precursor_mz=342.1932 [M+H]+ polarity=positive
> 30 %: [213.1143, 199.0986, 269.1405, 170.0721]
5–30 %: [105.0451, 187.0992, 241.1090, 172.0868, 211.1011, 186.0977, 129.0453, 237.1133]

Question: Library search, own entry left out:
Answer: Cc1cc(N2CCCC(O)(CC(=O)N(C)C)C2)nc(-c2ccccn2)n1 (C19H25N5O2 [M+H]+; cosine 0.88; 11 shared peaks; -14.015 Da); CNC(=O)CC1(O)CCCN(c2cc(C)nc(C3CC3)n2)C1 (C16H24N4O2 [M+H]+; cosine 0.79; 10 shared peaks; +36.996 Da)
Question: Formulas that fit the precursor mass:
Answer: C18H23N5O2 (+2.2 ppm), C18H31NOS2 (+3.6 ppm), C14H31NO6S (-3.8 ppm), C13H29FN3O4P (-6.0 ppm), C11H28FN7S2 (+8.1 ppm); 32 CHNOPSFCl formulas within 10 ppm
Question: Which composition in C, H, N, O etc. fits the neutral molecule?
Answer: C18H23N5O2
Question: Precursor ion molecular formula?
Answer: C18H24N5O2+
Question: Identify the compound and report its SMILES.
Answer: CNC(=O)CC1(O)CCCN(c2cc(C)nc(-c3ccccn3)n2)C1
Question: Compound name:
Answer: 2-{3-hydroxy-1-[6-methyl-2-(pyridin-2-yl)pyrimidin-4-yl]piperidin-3-yl}-N-methylacetamide
Question: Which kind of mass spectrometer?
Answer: Bruker timsTOF Pro 2
Question: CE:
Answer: 60 eV
Question: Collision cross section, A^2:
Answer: 182.3
